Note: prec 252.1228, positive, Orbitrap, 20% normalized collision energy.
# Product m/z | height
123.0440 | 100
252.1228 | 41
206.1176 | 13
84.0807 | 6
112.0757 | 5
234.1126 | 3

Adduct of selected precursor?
[M+H]+
Anyone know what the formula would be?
C13H17NO4
Precursor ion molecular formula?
C13H18NO4+
Formula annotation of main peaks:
234.1126 C13H16NO3+; 206.1176 C12H16NO2+; 123.0440 C7H7O2+; 112.0757 C6H10NO+; 84.0807 C5H10N+
What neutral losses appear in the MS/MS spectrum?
H2O (water) to 234.1126; CH2O2 (formic acid (or H2O + CO)) to 206.1176
Proposed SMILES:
Cc1cc(C)c(C(=O)N2CCC(C)(C(=O)O)C2)o1
Library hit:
1-(3,5-dimethylfuran-2-carbonyl)-3-methylpyrrolidine-3-carboxylic acid
